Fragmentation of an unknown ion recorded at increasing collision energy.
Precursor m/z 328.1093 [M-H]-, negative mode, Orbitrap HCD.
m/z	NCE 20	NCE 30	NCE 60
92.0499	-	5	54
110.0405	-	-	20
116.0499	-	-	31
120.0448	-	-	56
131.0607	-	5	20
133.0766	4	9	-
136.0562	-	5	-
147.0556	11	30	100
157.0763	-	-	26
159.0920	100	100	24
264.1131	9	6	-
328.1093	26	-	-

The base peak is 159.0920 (C10H11N2-) when the collision energy is low and 147.0556 (C8H7N2O-) when it is high.
Q: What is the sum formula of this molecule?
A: C17H16FN3O3
Q: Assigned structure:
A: O=C(O)c1ncccc1C(=O)N1CCN(c2ccccc2F)CC1
